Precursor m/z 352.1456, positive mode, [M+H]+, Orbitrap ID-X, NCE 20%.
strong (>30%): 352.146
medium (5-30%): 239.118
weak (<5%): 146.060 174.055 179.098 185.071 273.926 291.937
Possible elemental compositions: C20H18FN3O2 (+0.1 ppm), C13H23F5NO2P (-0.9 ppm), C13H18FN9S (-1.9 ppm); 33 CHNOPSFCl formulas within 5 ppm. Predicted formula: C20H18FN3O2. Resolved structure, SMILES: O=C(c1ccc2ccccc2n1)N1CCC(COc2ccc(F)cn2)C1.
